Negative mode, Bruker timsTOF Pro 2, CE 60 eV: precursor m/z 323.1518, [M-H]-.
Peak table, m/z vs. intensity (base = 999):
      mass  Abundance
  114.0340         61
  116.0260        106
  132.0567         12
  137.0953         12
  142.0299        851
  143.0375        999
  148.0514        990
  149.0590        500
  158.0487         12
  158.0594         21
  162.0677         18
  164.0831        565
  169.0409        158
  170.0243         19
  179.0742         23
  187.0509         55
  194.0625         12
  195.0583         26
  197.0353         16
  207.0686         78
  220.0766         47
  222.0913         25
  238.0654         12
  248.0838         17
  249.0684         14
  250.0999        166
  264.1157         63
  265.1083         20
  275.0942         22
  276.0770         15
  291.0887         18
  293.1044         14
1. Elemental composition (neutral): C18H20N4O2
2. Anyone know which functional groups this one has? amide, methoxy, benzene ring, pyridine, pyrazole
3. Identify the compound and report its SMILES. COc1ccc2cc(C(=O)Nc3[nH]nc(C(C)C)c3C)cnc2c1
